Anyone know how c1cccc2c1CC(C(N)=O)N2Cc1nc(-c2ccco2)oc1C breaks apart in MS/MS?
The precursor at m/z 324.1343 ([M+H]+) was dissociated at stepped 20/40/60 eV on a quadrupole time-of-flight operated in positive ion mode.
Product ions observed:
{"m_z": [162.056,94.029,279.114,324.135,69.035], "h": [999,341,235,85,28]}
